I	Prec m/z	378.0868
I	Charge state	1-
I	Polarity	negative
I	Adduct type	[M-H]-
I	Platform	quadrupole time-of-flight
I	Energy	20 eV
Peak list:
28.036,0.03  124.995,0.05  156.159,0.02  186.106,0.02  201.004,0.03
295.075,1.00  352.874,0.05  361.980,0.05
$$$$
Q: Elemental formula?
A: C18H13F4N3O2
Q: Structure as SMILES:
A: O=C(Nc1ccc(OCC(F)(F)F)c(F)c1)c1cnn(-c2ccccc2)c1
